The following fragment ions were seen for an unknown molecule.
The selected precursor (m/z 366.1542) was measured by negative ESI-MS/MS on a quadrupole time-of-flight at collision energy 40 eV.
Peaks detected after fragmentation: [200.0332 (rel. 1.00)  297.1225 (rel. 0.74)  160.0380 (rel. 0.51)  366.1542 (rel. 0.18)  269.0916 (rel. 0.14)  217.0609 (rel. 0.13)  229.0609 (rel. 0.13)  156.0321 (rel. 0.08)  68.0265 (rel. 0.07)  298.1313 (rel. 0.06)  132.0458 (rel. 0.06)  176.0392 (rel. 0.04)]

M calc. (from [M-H]-): 366.1542 + 1.0073 = 367.1615 Da
Of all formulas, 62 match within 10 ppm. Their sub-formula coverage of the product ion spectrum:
C15H25N7S2 +0.5 ppm, 99%
C17H20F3N5O -1.4 ppm, 100%
C18H25NO7 -4.4 ppm, 99%
C14H21F4N5O2 -4.5 ppm, 97%
Most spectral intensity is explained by C17H20F3N5O; it sits at -1.4 ppm with RDBE 9.
Formulas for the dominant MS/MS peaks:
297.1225 C15H16F3N2O-, loss of C2H3N3
269.0916 C13H12F3N2O-, loss of C4H7N3
229.0609 C10H8F3N2O-, loss of C7H11N3
217.0609 C9H8F3N2O-, loss of C8H11N3
200.0332 C9H5F3NO-, loss of C8H14N4
160.0380 C7H5F3N-, loss of C10H14N4O
68.0265 C2H2N3-, loss of C15H17F3N2O
Parts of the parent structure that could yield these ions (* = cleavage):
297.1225 *CC1CCN(CC(=O)Nc2ccccc2C(F)(F)F)CC1
269.0916 *CCN(CC*)CC(=O)Nc1ccccc1C(F)(F)F
217.0609 *N(*)CC(=O)Nc1ccccc1C(F)(F)F
200.0332 *CC(=O)Nc1ccccc1C(F)(F)F
This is 2-{4-[(1H-1,2,3-triazol-1-yl)methyl]piperidin-1-yl}-N-[2-(trifluoromethyl)phenyl]acetamide (C17H20F3N5O): O=C(CN1CCC(Cn2ccnn2)CC1)Nc1ccccc1C(F)(F)F
